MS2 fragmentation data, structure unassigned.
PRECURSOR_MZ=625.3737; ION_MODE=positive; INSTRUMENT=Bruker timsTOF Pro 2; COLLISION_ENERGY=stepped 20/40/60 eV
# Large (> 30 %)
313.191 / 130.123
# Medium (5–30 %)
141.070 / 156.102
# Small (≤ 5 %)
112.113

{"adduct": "[2M+H]+", "formula": "C19H24N2O2", "smiles": "CC1(CO)CCN(C(=O)NCc2ccc3ccccc3c2)CC1"}
